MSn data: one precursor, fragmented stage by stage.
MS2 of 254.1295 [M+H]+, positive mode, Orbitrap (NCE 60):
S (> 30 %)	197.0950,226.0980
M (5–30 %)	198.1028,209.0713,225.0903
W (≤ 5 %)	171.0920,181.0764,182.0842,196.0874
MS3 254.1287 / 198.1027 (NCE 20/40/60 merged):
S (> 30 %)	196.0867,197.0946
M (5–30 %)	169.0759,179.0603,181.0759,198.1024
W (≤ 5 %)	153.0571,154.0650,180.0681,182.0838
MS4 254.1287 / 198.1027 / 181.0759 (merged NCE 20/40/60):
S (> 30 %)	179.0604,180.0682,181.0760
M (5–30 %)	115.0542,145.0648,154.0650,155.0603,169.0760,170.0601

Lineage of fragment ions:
C15H16N3O+, minus C3H4O gives C12H12N3+, minus H3N gives C12H9N2+
formula	C15H15N3O
smiles	CCOc1ccc2nc3cc(N)ccc3c(N)c2c1
name	Ethacridine
